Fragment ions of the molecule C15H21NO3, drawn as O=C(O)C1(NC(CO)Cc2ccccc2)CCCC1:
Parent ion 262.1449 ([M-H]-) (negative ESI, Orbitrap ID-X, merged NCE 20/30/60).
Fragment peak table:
91.054 25 C7H7-
106.065 14 C7H8N-
108.081 60 C7H10N-
113.060 5 C6H9O2-
124.076 10 C7H10NO-
128.071 67 C6H10NO2-
133.065 2 C9H9O-
152.071 14 C8H10NO2-
244.133 3 C15H18NO2-
262.144 100 C15H20NO3-
